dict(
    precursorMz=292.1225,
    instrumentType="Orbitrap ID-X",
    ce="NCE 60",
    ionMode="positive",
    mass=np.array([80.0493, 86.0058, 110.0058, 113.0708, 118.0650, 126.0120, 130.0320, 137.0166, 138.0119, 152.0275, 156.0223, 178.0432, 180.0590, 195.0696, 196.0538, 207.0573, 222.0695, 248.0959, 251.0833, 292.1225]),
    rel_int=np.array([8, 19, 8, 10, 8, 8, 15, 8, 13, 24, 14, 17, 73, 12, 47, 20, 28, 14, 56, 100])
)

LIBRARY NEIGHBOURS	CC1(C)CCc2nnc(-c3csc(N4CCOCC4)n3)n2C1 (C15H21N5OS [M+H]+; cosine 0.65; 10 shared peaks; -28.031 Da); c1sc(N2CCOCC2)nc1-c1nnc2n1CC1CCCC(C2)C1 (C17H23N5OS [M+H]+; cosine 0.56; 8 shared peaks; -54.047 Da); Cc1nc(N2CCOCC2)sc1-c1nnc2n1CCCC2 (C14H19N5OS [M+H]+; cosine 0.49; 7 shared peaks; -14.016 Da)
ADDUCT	[M+H]+
FORMULA	C13H17N5OS
GROUPS	morpholine, thiazole
SMILES	c1sc(N2CCOCC2)nc1-c1nnc2n1CCCC2
NAME	4-(4-{5H,6H,7H,8H-[1,2,4]triazolo[4,3-a]pyridin-3-yl}-1,3-thiazol-2-yl)morpholine
